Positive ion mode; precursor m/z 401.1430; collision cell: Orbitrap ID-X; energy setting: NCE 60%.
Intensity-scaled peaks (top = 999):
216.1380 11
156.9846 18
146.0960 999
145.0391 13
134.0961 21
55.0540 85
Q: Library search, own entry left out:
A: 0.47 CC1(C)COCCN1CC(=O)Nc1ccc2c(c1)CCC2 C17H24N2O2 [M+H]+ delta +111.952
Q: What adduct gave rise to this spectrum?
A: [M+H]+
Q: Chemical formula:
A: C22H22ClFN2O2
Q: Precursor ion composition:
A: C22H23ClFN2O2+
Q: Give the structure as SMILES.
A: O=C(NCc1ccc2c(c1)CCCN2C(=O)C1CCC1)c1cc(F)ccc1Cl
Q: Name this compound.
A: 2-CHLORO-N-[(1-CYCLOBUTANECARBONYL-1,2,3,4-TETRAHYDROQUINOLIN-6-YL)METHYL]-5-FLUOROBENZAMIDE
